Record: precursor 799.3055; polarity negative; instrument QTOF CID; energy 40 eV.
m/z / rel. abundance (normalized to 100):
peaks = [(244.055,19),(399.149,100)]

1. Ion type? [2M-H]-
2. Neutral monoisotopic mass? 400.1569
3. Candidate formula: C20H24N4O3S
4. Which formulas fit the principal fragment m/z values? 399.149 C20H23N4O3S-
5. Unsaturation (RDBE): 11
